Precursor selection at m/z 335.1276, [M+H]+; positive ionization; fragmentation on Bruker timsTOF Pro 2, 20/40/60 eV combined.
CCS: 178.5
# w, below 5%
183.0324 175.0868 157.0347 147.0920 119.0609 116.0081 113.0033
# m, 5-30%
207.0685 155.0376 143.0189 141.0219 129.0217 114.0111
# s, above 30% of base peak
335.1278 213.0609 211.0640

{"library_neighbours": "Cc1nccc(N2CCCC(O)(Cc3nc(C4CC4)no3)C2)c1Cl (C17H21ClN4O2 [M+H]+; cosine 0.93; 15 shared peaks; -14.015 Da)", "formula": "C16H19ClN4O2", "fragments": "211.0640 C10H12ClN2O+, 155.0376 C7H8ClN2+, 141.0219 C6H6ClN2+", "smiles": "OC1(Cc2nc(C3CC3)no2)CCCN(c2ccncc2Cl)C1"}
